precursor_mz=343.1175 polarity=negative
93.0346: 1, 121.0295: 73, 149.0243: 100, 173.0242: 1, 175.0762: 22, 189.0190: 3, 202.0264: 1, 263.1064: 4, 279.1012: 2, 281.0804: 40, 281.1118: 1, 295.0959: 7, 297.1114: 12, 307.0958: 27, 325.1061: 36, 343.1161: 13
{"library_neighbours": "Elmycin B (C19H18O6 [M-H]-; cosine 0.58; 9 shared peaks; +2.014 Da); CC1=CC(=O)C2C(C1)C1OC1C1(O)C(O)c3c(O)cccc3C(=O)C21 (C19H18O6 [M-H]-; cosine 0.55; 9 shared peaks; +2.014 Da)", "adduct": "[M-H]-", "candidate_formulas": "C14H29ClO3S2 (+0.3 ppm), C13H21N4O5P (-0.5 ppm), C15H22ClFN4S (+2.9 ppm), C19H20O6 (-3.5 ppm); 40 CHNOPSFCl formulas within 5 ppm", "formula": "C19H20O6", "fragments": "281.0804 C17H13O4-, 149.0243 C8H5O3-, 121.0295 C7H5O2-", "groups": "ketone; phenol; alcohol; benzene ring", "smiles": "C1(=O)CC(C)CC2=C1C1C(=O)c3cccc(O)c3C(O)C1(O)C(O)C2", "name": "Elmycin A", "main_family": "Streptomycetaceae", "instrument": "Orbitrap ID-X", "collision_energy": "NCE 20%"}
